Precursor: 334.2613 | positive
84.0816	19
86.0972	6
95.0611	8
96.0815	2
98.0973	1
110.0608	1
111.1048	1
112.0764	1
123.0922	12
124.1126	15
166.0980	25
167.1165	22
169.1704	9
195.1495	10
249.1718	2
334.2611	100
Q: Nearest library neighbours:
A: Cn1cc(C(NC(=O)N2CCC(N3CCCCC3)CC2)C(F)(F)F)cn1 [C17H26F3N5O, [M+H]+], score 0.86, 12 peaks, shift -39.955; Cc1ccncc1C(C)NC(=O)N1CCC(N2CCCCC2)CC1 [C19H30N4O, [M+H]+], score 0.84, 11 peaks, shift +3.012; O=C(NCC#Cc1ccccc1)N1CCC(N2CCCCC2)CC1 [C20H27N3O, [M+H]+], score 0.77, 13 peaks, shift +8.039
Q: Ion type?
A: [M+H]+
Q: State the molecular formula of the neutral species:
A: C18H31N5O
Q: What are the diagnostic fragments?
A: 84.0816 = tetrahydropyridinium (piperidine type)
Q: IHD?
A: 6
Q: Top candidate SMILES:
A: CC(Cc1cnn(C)c1)NC(=O)N1CCC(N2CCCCC2)CC1
Q: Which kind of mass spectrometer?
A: Bruker timsTOF Pro 2
Q: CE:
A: stepped 20/40/60 eV
Q: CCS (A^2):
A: 174.1
